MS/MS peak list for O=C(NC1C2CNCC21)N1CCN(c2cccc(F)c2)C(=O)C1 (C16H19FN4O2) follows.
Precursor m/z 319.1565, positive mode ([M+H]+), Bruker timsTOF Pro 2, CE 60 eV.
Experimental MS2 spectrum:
strong: [124.054,135.047,136.055,138.072,193.080]
medium: [68.049,82.064,95.030,96.044,117.059,122.042,123.044,123.061,150.072,151.074,165.079]
